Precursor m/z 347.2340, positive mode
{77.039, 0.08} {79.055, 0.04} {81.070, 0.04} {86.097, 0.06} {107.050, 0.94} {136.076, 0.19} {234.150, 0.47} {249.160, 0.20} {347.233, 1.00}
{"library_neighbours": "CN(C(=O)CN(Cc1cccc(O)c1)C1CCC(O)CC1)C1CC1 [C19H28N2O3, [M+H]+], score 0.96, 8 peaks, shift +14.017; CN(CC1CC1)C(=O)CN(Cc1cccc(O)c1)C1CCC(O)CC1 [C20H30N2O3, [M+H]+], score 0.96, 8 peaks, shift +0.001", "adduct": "[M+H]+", "candidate_formulas": "C18H35O4P (-1.7 ppm), C20H30N2O3 (+3.1 ppm), C18H32F2N2S (+3.7 ppm), C20H30F4 (-4.7 ppm); 19 CHNOPSFCl formulas within 10 ppm", "formula": "C20H30N2O3", "fragments": "249.160 C14H21N2O2+, 234.150 C14H20NO2+, 107.050 C7H7O+", "diagnostic_ions": "77.039 = phenyl", "groups": "amide, phenol, alcohol, tertiary amine, benzene ring", "smiles": "C1CC(O)CCC1N(CC(=O)N(CC)C1CC1)Cc1cccc(O)c1", "instrument": "Bruker timsTOF Pro 2", "collision_energy": "stepped 20/40/60 eV", "ccs": "187.4"}
